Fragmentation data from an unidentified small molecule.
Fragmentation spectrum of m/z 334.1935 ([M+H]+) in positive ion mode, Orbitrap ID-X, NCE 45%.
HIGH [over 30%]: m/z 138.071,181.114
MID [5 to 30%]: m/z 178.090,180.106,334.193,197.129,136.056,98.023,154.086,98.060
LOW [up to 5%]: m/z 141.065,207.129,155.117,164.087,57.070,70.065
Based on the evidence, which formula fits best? C18H24FN3O2
Key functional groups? imide; tertiary amine; aniline nitrogen; benzene ring; piperazine; aryl fluoride
SMILES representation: CC(C)CN1C(=O)CC(N2CCN(c3ccc(F)cc3)CC2)C1=O
